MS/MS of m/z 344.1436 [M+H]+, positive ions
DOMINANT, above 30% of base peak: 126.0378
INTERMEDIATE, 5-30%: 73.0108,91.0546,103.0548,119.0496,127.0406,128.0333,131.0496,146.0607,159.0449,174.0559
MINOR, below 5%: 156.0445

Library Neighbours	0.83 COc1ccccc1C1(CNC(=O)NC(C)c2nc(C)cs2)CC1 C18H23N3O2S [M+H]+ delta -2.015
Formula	C18H21N3O2S
Precursor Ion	C18H22N3O2S+
Smiles	Cc1csc(C(C)NC(=O)c2oc3ccccc3c2CN(C)C)n1
Instrument	Bruker timsTOF Pro 2
Collision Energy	60 eV
Ccs	186.7
